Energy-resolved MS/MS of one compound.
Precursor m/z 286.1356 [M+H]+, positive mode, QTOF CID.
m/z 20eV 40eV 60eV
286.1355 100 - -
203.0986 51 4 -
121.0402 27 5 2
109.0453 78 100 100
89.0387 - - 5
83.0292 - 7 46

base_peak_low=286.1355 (C16H17FN3O+); base_peak_high=109.0453 (C7H6F+)
1. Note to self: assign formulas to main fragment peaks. 203.0986 C12H12FN2+, 121.0402 C6H5N2O+, 109.0453 C7H6F+
2. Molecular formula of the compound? C16H16FN3O
3. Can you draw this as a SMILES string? C=CCNC(=O)c1ccc(NCc2cccc(F)c2)nc1
